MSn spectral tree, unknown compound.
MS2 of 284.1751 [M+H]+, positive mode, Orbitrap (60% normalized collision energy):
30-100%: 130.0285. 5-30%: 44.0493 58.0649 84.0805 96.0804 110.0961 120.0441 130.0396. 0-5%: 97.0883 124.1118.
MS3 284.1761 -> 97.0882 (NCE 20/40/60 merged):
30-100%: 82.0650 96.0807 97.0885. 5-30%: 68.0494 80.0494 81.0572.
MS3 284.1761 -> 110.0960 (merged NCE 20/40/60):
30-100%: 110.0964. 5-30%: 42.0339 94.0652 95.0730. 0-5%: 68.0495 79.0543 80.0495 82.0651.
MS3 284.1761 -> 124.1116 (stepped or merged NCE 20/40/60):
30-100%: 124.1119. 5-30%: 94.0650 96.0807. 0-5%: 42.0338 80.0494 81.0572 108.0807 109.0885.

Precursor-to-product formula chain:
C17H22N3O+ -(C11H11N2O)-> C6H11N+
C17H22N3O+ -(C10H10N2O)-> C7H12N+
C17H22N3O+ -(C9H8N2O)-> C8H14N+
FORMULA: C17H21N3O
SMILES: CN1CCCC2CN(C(=O)c3cccc(C#N)c3)CCC21
